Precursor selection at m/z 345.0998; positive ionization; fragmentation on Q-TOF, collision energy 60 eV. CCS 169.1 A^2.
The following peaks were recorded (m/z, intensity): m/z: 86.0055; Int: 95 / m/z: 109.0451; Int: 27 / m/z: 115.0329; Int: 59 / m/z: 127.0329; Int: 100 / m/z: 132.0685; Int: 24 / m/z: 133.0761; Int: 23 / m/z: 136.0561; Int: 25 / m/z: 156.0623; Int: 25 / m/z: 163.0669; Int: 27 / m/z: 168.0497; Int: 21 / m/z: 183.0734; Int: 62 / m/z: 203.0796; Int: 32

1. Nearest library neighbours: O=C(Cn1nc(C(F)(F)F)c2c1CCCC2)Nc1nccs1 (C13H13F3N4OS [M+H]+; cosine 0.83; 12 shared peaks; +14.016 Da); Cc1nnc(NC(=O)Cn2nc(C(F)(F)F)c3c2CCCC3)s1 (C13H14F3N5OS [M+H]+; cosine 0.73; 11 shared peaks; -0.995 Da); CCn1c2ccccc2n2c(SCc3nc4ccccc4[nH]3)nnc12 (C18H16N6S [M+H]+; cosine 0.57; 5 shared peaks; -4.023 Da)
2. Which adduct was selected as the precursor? [M+H]+
3. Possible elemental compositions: C14H15F3N4OS (+1.9 ppm), C16H21FO3S2 (+2.6 ppm), C11H16N6O5S (+6.5 ppm); 92 CHNOPSFCl formulas within 10 ppm
4. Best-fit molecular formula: C14H15F3N4OS
5. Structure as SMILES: CN(C(=O)Cn1nc(C(F)(F)F)c2c1CCCC2)c1nccs1
6. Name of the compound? N-methyl-N-(1,3-thiazol-2-yl)-2-[3-(trifluoromethyl)-4,5,6,7-tetrahydro-1H-indazol-1-yl]acetamide
